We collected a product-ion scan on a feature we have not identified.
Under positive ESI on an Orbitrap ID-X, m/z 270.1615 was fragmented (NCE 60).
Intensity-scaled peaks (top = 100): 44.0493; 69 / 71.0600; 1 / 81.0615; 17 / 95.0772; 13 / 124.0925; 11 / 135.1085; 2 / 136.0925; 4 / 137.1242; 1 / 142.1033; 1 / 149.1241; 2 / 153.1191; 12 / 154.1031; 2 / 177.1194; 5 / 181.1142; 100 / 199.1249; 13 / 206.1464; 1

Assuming [M+H-H2O]+, subtracting the adduct gives 270.1615 + 17.0033 = 287.1648 Da for the neutral.
Elemental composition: C11H22BN3O5, -1.6 ppm, RDBE 3.
Working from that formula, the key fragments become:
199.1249 C8H16BN2O3+, loss of C3H5NO
181.1142 C8H14BN2O2+, loss of C3H7NO2
177.1194 C9H14BN2O+, loss of C2H7NO3
153.1191 C7H14BN2O+, loss of C4H7NO3
136.0925 C7H11BNO+, loss of C4H10N2O3
124.0925 C6H11BNO+, loss of C5H10N2O3
44.0493 C2H6N+, loss of C9H15BN2O4
Assigned: Numidargistat / C11H22BN3O5 / CC(N)C(=O)N1CC(CCCB(O)O)C(N)(C(=O)O)C1
